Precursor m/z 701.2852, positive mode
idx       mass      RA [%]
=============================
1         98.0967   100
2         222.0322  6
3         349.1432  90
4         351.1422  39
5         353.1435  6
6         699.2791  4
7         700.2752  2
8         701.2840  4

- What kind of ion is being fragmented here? [2M+H]+
- Monoisotopic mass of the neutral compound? 350.1397
- Formula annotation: C18H23ClN2O3
- Output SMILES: O=C(c1cc(N2CCCC2=O)ccc1Cl)N1CCCCC(CO)C1
- Instrument: Bruker timsTOF Pro 2
- Energy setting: 20/40/60 eV combined
- CCS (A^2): 254.6
